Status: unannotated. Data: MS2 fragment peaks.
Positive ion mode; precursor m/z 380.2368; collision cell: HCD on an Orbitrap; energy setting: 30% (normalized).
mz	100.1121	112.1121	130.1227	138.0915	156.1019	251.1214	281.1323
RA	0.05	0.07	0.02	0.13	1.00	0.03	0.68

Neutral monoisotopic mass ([M+H]+): 380.2368 - 1.0073 = 379.2295 Da
Of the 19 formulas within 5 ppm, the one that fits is C20H33N3O2S (+0.5 ppm, RDBE 6).
Observed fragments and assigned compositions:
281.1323 C14H21N2O2S+, loss of C6H13N
156.1019 C8H14NO2+, loss of C12H20N2S
138.0915 C8H12NO+, loss of C12H22N2OS
112.1121 C7H14N+, loss of C13H20N2O2S
100.1121 C6H14N+, loss of C14H20N2O2S
Possible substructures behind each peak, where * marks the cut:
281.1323 *C(CNC(=O)N1CCC(O)C(C)(C)C1)c1cccs1
156.1019 *C(=O)N1CCC(O)C(C)(C)C1
138.0915 *C(=O)N1CCC(*)C(C)(C)C1
100.1121 *N1CCC(C)CC1
Answer: C20H33N3O2S, c1ccc(C(CNC(=O)N2CCC(O)C(C)(C)C2)N2CCC(C)CC2)s1
